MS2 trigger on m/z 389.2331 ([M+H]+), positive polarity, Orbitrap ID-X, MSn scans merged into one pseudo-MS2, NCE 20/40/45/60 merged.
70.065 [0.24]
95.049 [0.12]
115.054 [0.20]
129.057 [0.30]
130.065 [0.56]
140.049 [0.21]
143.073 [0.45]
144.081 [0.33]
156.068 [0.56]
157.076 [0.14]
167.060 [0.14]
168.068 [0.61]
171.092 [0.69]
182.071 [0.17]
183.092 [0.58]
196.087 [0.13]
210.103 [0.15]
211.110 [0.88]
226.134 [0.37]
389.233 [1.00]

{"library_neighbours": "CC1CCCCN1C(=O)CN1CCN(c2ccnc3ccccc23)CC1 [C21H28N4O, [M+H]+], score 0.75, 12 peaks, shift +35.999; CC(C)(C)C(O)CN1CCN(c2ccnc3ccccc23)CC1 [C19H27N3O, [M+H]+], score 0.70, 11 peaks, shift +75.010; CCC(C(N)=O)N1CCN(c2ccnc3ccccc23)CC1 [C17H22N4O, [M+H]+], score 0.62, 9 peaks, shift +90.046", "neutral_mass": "388.2263", "formula": "C24H28N4O", "fragments": "226.134 C14H16N3+; 211.110 C13H13N3+; 183.092 C12H11N2+; 171.092 C11H11N2+; 168.068 C11H8N2+; 156.068 C10H8N2+; 143.073 C10H9N+; 130.065 C9H8N+", "smiles": "Cc1cc(C)c(NC(=O)CN2CCN(c3ccnc4ccccc34)CC2)c(C)c1"}
